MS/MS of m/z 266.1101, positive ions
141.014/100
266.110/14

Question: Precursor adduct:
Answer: [M+H]+
Question: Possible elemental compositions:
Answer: C5H15ClF3N7 (-0.5 ppm), C13H13F2N3O (+0.6 ppm), C10H14F3N3O2 (-3.7 ppm); 8 CHNOPSFCl formulas within 5 ppm
Question: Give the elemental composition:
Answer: C13H13F2N3O
Question: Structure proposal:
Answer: CCc1[nH]nc(NC(=O)c2c(F)cccc2F)c1C
Question: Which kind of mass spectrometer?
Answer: Orbitrap ID-X
Question: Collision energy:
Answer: NCE 20
